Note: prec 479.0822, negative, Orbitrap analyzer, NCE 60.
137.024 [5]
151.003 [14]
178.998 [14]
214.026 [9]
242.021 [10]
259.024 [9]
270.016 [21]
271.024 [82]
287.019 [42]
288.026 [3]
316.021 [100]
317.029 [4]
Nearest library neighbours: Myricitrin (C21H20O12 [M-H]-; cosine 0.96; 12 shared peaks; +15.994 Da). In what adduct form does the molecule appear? [M-H]-. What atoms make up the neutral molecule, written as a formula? C21H20O13. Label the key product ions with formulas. 316.021 C15H8O8-, 287.019 C14H7O7-, 271.024 C14H7O6-. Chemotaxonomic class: Phenylpropanoids and polyketides > Flavonoids > Flavonoid glycosides. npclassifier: Shikimates and Phenylpropanoids / Flavonoids / Flavonols. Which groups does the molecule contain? phenol, alcohol, glycoside, benzene ring. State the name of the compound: myricetin-3-O-hexoside. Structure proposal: O=c1c(OC2OC(CO)C(O)C(O)C2O)c(-c2cc(O)c(O)c(O)c2)oc2cc(O)cc(O)c12.
